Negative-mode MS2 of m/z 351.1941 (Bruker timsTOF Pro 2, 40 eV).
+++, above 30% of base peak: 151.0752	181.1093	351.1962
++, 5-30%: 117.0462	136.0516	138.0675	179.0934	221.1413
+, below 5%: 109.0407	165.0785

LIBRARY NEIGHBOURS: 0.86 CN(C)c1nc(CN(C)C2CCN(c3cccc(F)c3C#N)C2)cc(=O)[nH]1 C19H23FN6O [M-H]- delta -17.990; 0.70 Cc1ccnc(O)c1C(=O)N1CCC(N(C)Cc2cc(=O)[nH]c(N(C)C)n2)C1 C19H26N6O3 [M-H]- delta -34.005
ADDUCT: [M-H]-
NEUTRAL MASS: 352.2012
FORMULA: C19H24N6O
FRAGMENTS: 221.1413 C11H17N4O-; 181.1093 C8H13N4O-; 179.0934 C8H11N4O-; 165.0785 C7H9N4O-; 138.0675 C6H8N3O-; 136.0516 C6H6N3O-; 117.0462 C7H5N2-
SMILES: CN(C)c1nc(CN(C)C2CCN(c3ccc(C#N)cc3)C2)cc(=O)[nH]1
NAME: 4-[3-({[2-(dimethylamino)-6-oxo-1,6-dihydropyrimidin-4-yl]methyl}(methyl)amino)pyrrolidin-1-yl]benzonitrile
